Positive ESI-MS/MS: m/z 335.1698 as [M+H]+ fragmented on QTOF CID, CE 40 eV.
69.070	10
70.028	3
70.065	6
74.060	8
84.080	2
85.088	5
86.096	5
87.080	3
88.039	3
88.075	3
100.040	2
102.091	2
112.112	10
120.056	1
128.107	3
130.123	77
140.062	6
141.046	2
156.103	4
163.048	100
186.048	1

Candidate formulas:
C14H21F3N4O2 (+2.6 ppm), C9H22ClF3N8 (+5.1 ppm), C20H19FN4 (+9.4 ppm), C19H21F3N2 (-9.5 ppm); 37 CHNOPSFCl formulas within 10 ppm
Elemental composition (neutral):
C14H21F3N4O2
Major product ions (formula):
163.048 C6H6F3N2+, 130.123 C7H16NO+, 69.070 C5H9+
Deduced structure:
CCC1(C)CN(C(=O)NCc2cn(C)nc2C(F)(F)F)CCO1
Assigned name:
2-ethyl-2-methyl-N-{[1-methyl-3-(trifluoromethyl)-1H-pyrazol-4-yl]methyl}morpholine-4-carboxamide
